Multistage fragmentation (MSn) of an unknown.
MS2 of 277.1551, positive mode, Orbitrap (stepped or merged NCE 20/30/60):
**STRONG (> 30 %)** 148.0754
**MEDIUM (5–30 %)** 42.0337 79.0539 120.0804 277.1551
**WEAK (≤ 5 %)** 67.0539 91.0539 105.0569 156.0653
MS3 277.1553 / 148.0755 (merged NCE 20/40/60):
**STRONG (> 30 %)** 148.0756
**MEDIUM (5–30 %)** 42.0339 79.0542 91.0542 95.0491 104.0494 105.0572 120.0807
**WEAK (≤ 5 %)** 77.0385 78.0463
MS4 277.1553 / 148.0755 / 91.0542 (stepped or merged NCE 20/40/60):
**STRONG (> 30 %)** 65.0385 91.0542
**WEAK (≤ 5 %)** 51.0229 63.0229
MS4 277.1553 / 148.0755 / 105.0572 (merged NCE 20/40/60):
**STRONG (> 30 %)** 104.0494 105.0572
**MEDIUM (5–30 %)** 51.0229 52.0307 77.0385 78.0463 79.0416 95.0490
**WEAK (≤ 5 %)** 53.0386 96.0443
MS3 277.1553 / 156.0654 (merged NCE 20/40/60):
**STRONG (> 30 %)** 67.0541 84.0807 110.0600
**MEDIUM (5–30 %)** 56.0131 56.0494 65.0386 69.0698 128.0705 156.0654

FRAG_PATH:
C15H21N2O3+, minus C6H11NO2 gives C9H10NO+, minus C2H3NO gives C7H7+
C15H21N2O3+, minus C6H11NO2 gives C9H10NO+, minus C2H3O gives C7H7N+
C15H21N2O3+, minus C8H11N gives C7H10NO3+
What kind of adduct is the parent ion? [M+H]+
What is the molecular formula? C15H20N2O3
Structure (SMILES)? CN(C)c1ccc(C(=O)N2CCC(C(=O)O)CC2)cc1
